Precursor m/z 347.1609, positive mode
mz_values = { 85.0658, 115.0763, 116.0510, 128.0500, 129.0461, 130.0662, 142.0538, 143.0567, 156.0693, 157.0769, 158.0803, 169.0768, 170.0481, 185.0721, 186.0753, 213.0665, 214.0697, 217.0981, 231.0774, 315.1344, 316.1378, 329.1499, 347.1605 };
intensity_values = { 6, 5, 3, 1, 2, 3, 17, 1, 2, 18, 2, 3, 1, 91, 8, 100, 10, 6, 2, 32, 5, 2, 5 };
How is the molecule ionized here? [M+H]+. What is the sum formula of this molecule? C18H22N2O5. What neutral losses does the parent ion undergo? CH4O (methanol) to 315.1344. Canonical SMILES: COC(=O)c1c(NC(=O)COCC2CCCO2)c2ccccc2n1C. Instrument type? Bruker timsTOF Pro 2. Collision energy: 20/40/60 eV combined. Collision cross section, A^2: 181.4.
